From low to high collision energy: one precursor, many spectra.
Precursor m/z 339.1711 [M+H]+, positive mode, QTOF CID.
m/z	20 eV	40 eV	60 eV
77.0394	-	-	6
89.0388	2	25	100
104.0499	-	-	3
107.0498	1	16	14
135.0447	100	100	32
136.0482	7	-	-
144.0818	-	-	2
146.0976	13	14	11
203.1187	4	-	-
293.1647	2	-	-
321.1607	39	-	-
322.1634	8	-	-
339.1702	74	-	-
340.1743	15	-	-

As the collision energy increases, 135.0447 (C8H7O2+) gives way to 89.0388 (C7H5+) as the dominant ion.
fragments	321.1607 C20H21N2O2+; 146.0976 C10H12N+; 135.0447 C8H7O2+; 107.0498 C7H7O+; 89.0388 C7H5+
formula	C20H22N2O3
smiles	CN(C(=O)c1cccc(CO)c1)C1CCCN(c2ccccc2)C1=O
